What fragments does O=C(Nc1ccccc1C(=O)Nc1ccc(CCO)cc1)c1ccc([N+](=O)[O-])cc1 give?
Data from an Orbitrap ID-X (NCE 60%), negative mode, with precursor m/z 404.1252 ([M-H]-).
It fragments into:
> 30 %: [45.993 [NO2-], 118.030 [C7H4NO-], 118.066 [C8H8N-], 122.024 [C6H4NO2-], 136.076 [C8H10NO-]]
5–30 %: [132.045 [C8H6NO-], 134.061 [C8H8NO-], 238.051 [C14H8NO3-]]
